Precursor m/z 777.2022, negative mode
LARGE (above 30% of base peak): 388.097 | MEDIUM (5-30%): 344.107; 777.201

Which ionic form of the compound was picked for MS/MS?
[2M-H]-
Formula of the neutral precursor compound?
C18H19N3O5S
Which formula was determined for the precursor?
C36H37N6O10S2-
Index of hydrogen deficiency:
11
Instrument:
Bruker timsTOF Pro 2
CE:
20 eV
CCS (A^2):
268.3
